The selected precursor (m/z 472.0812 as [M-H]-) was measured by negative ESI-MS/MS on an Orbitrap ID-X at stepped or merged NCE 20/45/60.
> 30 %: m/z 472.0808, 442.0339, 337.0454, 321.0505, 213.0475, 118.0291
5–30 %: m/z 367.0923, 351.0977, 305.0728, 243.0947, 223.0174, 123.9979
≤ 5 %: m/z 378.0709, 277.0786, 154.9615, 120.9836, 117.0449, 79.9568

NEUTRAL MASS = 473.0902
FRAGMENTS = 442.0339 C20H16N3O3S3-, 351.0977 C20H19N2S2-, 79.9568 O3S-
FORMULA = C22H23N3O3S3
RDBE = 13
CLASS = Benzene and substituted derivatives / Benzenesulfonamides
GROUPS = amide; aniline nitrogen; sulfonamide; benzene ring
SMILES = CC(=O)NS(=O)(=O)c1ccc(N=c2ssc3c2-c2cc(C)ccc2N(C)C3(C)C)cc1
